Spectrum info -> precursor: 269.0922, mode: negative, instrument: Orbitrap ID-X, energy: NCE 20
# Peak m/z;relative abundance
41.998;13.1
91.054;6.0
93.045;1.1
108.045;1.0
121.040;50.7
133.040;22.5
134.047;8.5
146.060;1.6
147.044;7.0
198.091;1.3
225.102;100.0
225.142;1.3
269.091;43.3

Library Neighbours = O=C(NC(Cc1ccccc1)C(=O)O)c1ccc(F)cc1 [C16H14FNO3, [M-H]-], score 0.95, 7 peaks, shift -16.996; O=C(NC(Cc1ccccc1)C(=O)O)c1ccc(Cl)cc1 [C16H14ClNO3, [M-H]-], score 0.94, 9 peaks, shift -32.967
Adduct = [M-H]-
Formula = C15H14N2O3
Fragments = 225.102 C14H13N2O-; 147.044 C9H7O2-; 134.047 C7H6N2O-; 133.040 C7H5N2O-; 121.040 C6H5N2O-; 91.054 C7H7-; 41.998 CNO-
Groups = carboxylic acid; amide; benzene ring; pyridine
Smiles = c1(CC(NC(=O)c2cccnc2)C(=O)O)ccccc1
Name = 3-phenyl-2-[(pyridin-3-yl)formamido]propanoic acid
